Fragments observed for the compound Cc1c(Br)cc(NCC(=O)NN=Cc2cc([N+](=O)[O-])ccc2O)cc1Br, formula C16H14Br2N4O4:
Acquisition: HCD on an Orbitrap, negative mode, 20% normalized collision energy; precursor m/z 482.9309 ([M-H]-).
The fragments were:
Mz:482.9283 int:100 ann:C16H13Br2N4O4-; Mz:162.0308 int:32 ann:C7H4N3O2-; Mz:318.9073 int:13 ann:C9H9Br2N2O-; Mz:163.0148 int:11 ann:C7H3N2O3-; Mz:180.0412 int:9 ann:C7H6N3O3-; Mz:78.9187 int:3 ann:Br-; Mz:165.0303 int:3 ann:C7H5N2O3-
